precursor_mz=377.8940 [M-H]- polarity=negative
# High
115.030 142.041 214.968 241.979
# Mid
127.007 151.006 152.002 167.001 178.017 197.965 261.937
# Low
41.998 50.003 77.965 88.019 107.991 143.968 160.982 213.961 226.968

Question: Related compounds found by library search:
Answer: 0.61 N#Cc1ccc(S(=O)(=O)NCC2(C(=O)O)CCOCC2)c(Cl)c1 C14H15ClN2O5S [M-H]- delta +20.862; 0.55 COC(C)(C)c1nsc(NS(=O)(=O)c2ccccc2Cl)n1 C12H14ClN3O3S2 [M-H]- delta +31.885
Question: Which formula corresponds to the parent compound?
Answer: C8H8Cl3N3O4S2
Question: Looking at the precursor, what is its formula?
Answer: C8H7Cl3N3O4S2-
Question: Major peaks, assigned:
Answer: 241.979 C8H5ClN3O2S-, 214.968 C7H4ClN2O2S-, 77.965 NO2S-
Question: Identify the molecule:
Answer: 6-Chloro-3-(dichloromethyl)-3,4-dihydro-2H-1,2,4-benzothiadiazine-7-sulfonamide 1,1-dioxide
Question: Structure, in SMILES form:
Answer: NS(=O)(=O)c1cc2c(cc1Cl)NC(C(Cl)Cl)NS2(=O)=O
Question: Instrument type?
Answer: Orbitrap ID-X
Question: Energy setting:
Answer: NCE 60%
